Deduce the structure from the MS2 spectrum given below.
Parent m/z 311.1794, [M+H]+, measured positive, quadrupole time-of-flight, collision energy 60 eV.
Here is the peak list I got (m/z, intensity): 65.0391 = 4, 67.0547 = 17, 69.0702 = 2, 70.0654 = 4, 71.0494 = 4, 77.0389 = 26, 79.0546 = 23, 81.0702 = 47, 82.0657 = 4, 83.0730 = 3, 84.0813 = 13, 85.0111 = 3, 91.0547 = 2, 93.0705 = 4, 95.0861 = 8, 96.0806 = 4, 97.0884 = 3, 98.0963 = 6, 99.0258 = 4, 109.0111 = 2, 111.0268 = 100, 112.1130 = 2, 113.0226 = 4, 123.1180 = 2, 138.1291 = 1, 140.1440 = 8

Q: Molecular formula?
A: C16H26N2O2S
Q: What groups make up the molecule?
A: alcohol, urea, pyrrolidine, thiophene
Q: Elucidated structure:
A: CC(C)CC1(CO)CCCN1C(=O)NCCc1ccsc1
